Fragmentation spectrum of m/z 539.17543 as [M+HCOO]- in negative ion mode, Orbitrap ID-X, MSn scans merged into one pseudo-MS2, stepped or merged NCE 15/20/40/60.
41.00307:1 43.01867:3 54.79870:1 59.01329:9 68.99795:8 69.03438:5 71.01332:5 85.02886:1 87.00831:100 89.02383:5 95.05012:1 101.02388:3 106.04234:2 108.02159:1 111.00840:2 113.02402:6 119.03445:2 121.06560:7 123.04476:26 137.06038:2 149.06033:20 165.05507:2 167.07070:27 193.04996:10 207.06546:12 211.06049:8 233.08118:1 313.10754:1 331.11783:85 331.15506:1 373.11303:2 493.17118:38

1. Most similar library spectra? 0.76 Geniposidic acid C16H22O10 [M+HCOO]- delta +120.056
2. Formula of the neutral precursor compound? C24H30O11
3. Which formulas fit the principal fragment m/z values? 493.17118 C24H29O11-; 331.11783 C18H19O6-; 207.06546 C11H11O4-; 193.04996 C10H9O4-; 167.07070 C9H11O3-; 149.06033 C9H9O2-; 123.04476 C7H7O2-; 87.00831 C3H3O3-
4. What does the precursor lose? CH2O2 (formic acid from the adduct) to 493.17118
5. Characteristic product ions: 59.01329 = acetate or sugar cross-ring ion
6. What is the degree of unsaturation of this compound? 10
7. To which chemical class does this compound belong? Lipids and lipid-like molecules / Prenol lipids
8. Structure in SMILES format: CC1C(=O)CC2C(C(=O)OCCc3ccc(O)cc3)=COC(OC3OC(CO)C(O)C(O)C3O)C12
9. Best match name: Syringopicroside
10. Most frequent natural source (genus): Syringa
